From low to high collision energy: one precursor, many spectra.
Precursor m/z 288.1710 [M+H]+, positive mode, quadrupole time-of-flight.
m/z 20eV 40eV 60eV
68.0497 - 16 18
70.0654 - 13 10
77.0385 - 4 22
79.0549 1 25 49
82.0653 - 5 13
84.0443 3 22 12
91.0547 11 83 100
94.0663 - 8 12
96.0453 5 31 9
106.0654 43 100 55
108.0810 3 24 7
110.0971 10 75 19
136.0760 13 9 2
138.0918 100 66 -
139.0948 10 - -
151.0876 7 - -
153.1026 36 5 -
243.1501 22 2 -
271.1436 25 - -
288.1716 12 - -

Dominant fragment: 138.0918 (C8H12NO+) at low energy, 91.0547 (C7H7+) at high energy.
Fragments: 271.1436 C16H19N2O2+; 243.1501 C15H19N2O+; 153.1026 C8H13N2O+; 138.0918 C8H12NO+; 136.0760 C8H10NO+; 110.0971 C7H12N+; 108.0810 C7H10N+; 106.0654 C7H8N+
Formula: C16H21N3O2
Name: 2-amino-N-[1-(2-methylcyclopropyl)-5-oxopyrrolidin-3-yl]-2-phenylacetamide
Smiles: CC1CC1N1CC(NC(=O)C(N)c2ccccc2)CC1=O
